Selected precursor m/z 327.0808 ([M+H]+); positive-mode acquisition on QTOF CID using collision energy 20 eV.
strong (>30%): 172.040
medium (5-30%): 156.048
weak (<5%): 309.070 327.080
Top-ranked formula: C17H14N2O3S. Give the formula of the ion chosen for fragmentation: C17H15N2O3S+. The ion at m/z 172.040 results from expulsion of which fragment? C7H9NOS. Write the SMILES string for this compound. CS(=O)c1cccc(NC(=O)c2c[nH]c3ccccc3c2=O)c1.
